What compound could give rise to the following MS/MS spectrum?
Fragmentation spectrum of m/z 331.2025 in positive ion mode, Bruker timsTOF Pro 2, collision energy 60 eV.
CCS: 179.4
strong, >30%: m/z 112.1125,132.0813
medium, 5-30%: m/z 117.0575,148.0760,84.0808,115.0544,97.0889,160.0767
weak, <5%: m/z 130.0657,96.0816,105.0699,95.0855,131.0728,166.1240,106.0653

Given [M+H]+, one obtains M = 331.2025 - 1.0073 = 330.1952 Da.
Of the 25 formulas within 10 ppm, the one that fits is C19H26N2O3 (+2.7 ppm, RDBE 8).
Given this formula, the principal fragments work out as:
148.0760 C9H10NO+, loss of C10H17NO2
132.0813 C9H10N+, loss of C10H17NO3
117.0575 C8H7N+, loss of C11H20NO3
112.1125 C7H14N+, loss of C12H13NO3
84.0808 C5H10N+, loss of C14H17NO3
The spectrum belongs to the C19H26N2O3 compound CC(C)(O)C1CCCN1C(=O)CCN1C(=O)CCc2ccccc21.
